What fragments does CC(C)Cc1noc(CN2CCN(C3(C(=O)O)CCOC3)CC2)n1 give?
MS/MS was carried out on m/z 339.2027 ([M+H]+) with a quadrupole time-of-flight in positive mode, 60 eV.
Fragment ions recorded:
83.061 | 21; 97.077 | 18; 98.085 | 100
CCS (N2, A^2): 180.0
